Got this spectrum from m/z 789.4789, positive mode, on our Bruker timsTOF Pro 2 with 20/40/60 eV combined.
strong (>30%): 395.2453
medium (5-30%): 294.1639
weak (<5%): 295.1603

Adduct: [2M+H]+
Formula: C23H30N4O2
Precursor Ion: C46H61N8O4+
Fragments: 395.2453 C23H31N4O2+
Rdbe: 11
